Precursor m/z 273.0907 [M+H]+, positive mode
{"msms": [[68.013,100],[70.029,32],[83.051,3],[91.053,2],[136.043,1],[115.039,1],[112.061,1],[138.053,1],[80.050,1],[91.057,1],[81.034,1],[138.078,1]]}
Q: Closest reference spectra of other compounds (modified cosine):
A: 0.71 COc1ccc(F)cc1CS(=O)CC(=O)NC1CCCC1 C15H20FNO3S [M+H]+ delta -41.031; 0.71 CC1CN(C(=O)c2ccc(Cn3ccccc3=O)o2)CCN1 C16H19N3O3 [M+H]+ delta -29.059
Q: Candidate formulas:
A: C11H22ClFS2 (-0.5 ppm), C11H16N2O4S (+1.3 ppm), C6H17ClN6O2S (+4.4 ppm); 39 CHNOPSFCl formulas within 10 ppm
Q: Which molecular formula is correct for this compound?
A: C11H16N2O4S
Q: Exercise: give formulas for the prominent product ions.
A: 70.029 C3H4NO+, 68.013 C3H2NO+
Q: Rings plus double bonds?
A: 5
Q: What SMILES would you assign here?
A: CC(C)c1cc(C(=O)N2CCS(=O)(=O)CC2)on1
Q: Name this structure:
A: 4-[3-(propan-2-yl)-1,2-oxazole-5-carbonyl]-1lambda6-thiomorpholine-1,1-dione
Q: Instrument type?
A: Bruker timsTOF Pro 2
Q: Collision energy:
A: 60 eV
Q: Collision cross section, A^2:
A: 165.4
